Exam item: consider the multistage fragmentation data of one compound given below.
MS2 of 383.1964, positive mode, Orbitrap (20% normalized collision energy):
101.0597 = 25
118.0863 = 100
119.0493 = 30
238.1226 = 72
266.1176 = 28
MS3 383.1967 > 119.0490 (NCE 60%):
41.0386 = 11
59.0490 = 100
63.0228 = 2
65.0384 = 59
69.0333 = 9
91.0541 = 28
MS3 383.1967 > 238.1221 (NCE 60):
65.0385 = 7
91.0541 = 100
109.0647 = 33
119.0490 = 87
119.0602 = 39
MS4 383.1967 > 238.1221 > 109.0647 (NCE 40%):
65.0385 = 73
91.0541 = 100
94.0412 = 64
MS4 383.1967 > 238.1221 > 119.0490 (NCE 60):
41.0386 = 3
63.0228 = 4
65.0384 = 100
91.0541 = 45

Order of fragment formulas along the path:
C22H27N2O4+ -(C14H20N2O3)-> C8H7O+
C22H27N2O4+ -(C6H11NO3)-> C16H16NO+ -(C8H9N)-> C8H7O+
How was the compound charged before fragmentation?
[M+H]+
Give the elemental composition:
C22H26N2O4
Inferred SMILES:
COC(=O)CCCNC(=O)C(Cc1ccccc1)NC(=O)c1ccc(C)cc1
